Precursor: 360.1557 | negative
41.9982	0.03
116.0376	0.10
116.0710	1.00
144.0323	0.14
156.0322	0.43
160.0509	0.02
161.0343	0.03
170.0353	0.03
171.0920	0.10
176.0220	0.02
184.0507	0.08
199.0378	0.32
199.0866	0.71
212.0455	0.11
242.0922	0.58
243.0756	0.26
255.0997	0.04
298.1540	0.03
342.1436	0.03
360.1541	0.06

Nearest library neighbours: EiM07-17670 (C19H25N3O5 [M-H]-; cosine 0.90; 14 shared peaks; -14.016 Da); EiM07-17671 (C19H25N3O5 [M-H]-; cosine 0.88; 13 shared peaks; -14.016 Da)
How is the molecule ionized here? [M-H]-
Possible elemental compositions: C10H27N5O7S (-0.4 ppm), C18H23N3O5 (-2.2 ppm), C11H28FN5O3S2 (+3.4 ppm), C22H23N3S (+4.7 ppm); 31 CHNOPSFCl formulas within 5 ppm
Molecular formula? C18H23N3O5
Write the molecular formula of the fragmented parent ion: C18H22N3O5-
Q: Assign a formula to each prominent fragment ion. 242.0922 C13H12N3O2-; 199.0866 C12H11N2O-; 116.0710 C5H10NO2-
What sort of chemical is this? Organic acids and derivatives > Carboxylic acids and derivatives
Library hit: (S)-2-((S)-2-(2,4-dioxo-1,2-dihydroquinazolin-3(4H)-yl)-3-methylbutanamido)-3-methylbutanoic acid
2D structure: CC(C)C(NC(=O)C(C(C)C)n1c(=O)[nH]c2ccccc2c1=O)C(=O)O
Instrument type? Orbitrap ID-X, MSn scans merged into one pseudo-MS2
Energy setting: NCE 20/30/40/60 merged
